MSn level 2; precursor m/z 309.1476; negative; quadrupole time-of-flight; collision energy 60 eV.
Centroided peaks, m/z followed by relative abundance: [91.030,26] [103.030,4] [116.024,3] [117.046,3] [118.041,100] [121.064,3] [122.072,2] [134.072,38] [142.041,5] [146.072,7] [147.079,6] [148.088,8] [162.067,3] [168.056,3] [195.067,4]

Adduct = [M-H]-
Formula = C16H18N6O
Smiles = COC1CC(c2nc(C3CC3)n[nH]2)N(c2ccc(C#N)nc2)C1
Name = 5-[(2S,4R)-2-(3-cyclopropyl-1H-1,2,4-triazol-5-yl)-4-methoxypyrrolidin-1-yl]pyridine-2-carbonitrile
